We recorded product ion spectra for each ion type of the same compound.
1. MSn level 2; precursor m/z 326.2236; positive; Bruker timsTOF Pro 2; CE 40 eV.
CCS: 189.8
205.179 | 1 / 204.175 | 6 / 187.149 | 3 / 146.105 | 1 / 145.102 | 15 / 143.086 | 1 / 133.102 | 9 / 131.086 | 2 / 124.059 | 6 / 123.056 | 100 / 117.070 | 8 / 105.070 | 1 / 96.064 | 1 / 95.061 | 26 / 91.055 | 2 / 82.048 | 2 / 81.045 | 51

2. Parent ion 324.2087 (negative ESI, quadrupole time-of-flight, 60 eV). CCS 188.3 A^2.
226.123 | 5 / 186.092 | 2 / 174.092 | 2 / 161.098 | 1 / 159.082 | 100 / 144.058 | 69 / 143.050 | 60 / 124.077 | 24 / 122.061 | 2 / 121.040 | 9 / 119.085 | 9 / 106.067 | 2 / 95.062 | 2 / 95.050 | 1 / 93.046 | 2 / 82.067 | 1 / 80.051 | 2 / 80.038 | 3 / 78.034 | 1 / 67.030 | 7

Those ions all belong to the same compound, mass 325.2163 from 326.2236 as [M+H]+, 325.2160 from 324.2087 as [M-H]-.
Assigned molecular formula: C20H27N3O. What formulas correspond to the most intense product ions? from the [M+H]+ precursor, 145.102 C11H13+; 133.102 C10H13+; 123.056 C6H7N2O+; 95.061 C5H7N2+; 81.045 C4H5N2+. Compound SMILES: CC(C)c1ccc(C2CCCCN2C(=O)CCc2c[nH]cn2)cc1. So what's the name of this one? 3-(1H-imidazol-4-yl)-1-{2-[4-(propan-2-yl)phenyl]piperidin-1-yl}propan-1-one.
